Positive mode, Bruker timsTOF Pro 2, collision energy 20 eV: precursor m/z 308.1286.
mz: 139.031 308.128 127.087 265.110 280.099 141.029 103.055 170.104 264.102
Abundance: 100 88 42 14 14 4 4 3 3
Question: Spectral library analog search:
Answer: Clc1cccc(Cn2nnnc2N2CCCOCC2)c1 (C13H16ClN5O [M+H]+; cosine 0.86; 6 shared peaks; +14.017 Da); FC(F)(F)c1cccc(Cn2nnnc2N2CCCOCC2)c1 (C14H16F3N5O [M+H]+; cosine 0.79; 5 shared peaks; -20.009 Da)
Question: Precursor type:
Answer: [M+H]+
Question: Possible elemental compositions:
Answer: C13H23Cl2N3O (-1.6 ppm), C14H18ClN5O (+4.3 ppm), C13H19F2NO5 (-5.9 ppm), C13H22ClNO5 (+8.7 ppm); 37 CHNOPSFCl formulas within 10 ppm
Question: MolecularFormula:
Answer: C14H18ClN5O
Question: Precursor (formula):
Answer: C14H19ClN5O+
Question: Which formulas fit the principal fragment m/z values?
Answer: 280.099 C12H15ClN5O+, 264.102 C12H15ClN5+, 170.104 C6H12N5O+, 139.031 C8H8Cl+, 103.055 C8H7+
Question: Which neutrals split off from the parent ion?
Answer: C2H4 (ethylene) to 280.099
Question: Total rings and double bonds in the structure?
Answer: 8
Question: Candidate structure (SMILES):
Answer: Clc1ccc(CCn2nnnc2N2CCCOCC2)cc1
